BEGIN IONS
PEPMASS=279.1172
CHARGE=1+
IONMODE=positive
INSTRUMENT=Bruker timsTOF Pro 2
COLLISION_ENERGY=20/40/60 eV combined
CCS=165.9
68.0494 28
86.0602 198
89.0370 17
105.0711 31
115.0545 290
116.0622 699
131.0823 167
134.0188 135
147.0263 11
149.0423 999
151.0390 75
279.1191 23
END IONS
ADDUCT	[M+H]+
NEUTRAL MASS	278.1089
PRECURSOR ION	C14H19N2O2S+
FRAGMENTS	149.0423 C9H9S+; 131.0823 C5H11N2O2+; 116.0622 C9H8+; 115.0545 C9H7+; 86.0602 C4H8NO+
FORMULA	C14H18N2O2S
RDBE	7
GROUPS	amide, alcohol, secondary amine, thioether, benzene ring, pyrrolidine
SMILES	O=C(NC1CCSc2ccccc21)C1CC(O)CN1
NAME	N-(3,4-dihydro-2H-1-benzothiopyran-4-yl)-4-hydroxypyrrolidine-2-carboxamide
